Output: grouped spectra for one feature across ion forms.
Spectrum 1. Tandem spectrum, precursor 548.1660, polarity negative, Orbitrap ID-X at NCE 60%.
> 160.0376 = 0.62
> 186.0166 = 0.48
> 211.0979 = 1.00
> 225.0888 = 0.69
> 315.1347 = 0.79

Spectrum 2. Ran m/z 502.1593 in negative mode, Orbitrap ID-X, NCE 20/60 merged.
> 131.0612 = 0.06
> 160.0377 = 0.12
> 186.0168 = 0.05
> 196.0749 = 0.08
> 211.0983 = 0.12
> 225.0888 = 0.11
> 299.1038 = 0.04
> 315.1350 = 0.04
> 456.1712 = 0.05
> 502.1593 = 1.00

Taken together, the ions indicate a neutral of 503.1678 from 548.1660 as [M+HCOO]-, 503.1666 from 502.1593 as [M-H]-.
Q: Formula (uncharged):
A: C26H20F3N7O
Q: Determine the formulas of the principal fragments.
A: from the [M+HCOO]- precursor, 225.0888 C11H9N6-
Q: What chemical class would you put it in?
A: Benzenoids > Benzene and substituted derivatives > Anilides
Q: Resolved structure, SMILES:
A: Cc1ccc(C(=O)Nc2cccc(C(F)(F)F)c2)cc1Nc1nc(-c2cccnc2)nc2nn(C)cc12
Q: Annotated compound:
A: NVP-BHG712 isomer
